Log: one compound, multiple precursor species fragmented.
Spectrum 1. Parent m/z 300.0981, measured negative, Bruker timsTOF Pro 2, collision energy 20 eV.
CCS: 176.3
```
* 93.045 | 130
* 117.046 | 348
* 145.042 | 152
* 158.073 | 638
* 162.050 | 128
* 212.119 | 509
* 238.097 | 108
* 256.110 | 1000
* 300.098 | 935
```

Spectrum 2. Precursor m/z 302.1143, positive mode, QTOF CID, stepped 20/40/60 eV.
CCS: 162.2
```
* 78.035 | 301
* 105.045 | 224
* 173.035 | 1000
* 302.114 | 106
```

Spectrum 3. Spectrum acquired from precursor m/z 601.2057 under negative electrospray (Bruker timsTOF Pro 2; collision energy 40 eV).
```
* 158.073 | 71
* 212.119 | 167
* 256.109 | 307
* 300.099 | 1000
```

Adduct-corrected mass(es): 301.1054 from 300.0981 as [M-H]-, 301.1070 from 302.1143 as [M+H]+, 301.1065 from 601.2057 as [2M-H]-.
- Which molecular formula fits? C15H15N3O4
- Major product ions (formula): from the [2M-H]- precursor, 300.099 C15H14N3O4-; 256.109 C14H14N3O2-; 212.119 C13H14N3-; 158.073 C9H8N3-
- What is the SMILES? c12ccccn1c(=O)c(C(=O)N1CCCC(C(=O)O)C1)cn2
- What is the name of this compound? 1-{4-oxo-4H-pyrido[1,2-a]pyrimidine-3-carbonyl}piperidine-3-carboxylic acid
